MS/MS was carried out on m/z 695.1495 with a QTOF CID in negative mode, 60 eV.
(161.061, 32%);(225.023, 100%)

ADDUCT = [2M-H]-
FORMULA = C16H16N2O5S
FRAGMENTS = 225.023 C10H9O4S-, 161.061 C10H9O2-
SMILES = Cc1ccc(NS(=O)(=O)c2cc(C(=O)O)cc3c2CCC3)c(O)n1
NAME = 7-[(2-hydroxy-6-methylpyridin-3-yl)sulfamoyl]-2,3-dihydro-1H-indene-5-carboxylic acid
